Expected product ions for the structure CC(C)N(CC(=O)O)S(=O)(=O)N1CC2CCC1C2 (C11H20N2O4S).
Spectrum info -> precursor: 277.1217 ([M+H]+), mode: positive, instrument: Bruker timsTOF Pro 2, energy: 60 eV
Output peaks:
65.039:6
66.047:2
67.054:36
68.050:100
72.081:5
76.041:5
77.039:76
79.055:96
80.050:30
81.057:22
81.070:78
82.065:20
93.996:2
94.066:10
95.991:3
96.081:93
98.096:4
109.991:30
110.095:3
